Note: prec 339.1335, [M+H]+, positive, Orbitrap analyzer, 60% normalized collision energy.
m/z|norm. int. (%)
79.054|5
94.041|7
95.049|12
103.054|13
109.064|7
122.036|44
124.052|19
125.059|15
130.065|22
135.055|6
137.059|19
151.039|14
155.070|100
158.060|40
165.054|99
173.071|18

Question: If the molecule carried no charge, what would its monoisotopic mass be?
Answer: 338.1267
Question: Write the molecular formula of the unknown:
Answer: C19H18N2O4
Question: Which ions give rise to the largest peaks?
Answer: 173.071 C10H9N2O+, 165.054 C9H9O3+, 158.060 C10H8NO+, 137.059 C8H9O2+, 130.065 C9H8N+, 125.059 C7H9O2+, 124.052 C7H8O2+, 122.036 C7H6O2+
Question: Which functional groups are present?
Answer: amide, methoxy, benzene ring, pyridine, furan
Question: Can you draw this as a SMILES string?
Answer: COc1cc(OC)cc(C(=O)NCc2cncc(-c3ccco3)c2)c1
